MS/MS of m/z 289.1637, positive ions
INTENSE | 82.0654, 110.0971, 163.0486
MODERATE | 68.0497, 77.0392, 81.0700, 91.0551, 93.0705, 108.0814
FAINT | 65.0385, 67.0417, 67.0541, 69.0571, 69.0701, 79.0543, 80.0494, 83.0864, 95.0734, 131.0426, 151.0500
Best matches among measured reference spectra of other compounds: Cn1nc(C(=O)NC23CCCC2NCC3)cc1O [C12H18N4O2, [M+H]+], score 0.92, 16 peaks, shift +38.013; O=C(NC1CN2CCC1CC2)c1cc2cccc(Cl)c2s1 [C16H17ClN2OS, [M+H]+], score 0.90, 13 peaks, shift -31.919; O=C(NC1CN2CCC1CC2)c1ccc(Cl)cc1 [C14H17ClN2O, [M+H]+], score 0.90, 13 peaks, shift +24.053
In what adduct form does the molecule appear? [M+H]+
Candidate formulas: C13H19F3N4 (+0.8 ppm), C18H24OS (+5.7 ppm), C15H22F2O3 (+9.4 ppm); 16 CHNOPSFCl formulas within 10 ppm
Q: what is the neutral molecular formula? C13H19F3N4
Structural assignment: Cn1nc(C(F)(F)F)cc1CNC1CCNC12CCC2
Which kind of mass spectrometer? Bruker timsTOF Pro 2
Collision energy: 40 eV
CCS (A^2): 167.3
